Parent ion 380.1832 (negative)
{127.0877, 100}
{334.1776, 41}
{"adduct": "[M+HCOO]-", "formula": "C17H25N3O4", "fragments": "334.1776 C17H24N3O4-; 127.0877 C6H11N2O-", "groups": "amide, methoxy, urea, benzene ring, piperidine", "name": "N1-[2-(3,4-dimethoxyphenyl)ethyl]piperidine-1,3-dicarboxamide", "smiles": "COc1ccc(CCNC(=O)N2CCCC(C(N)=O)C2)cc1OC", "instrument": "Bruker timsTOF Pro 2", "collision_energy": "stepped 20/40/60 eV", "ccs": "188.3"}
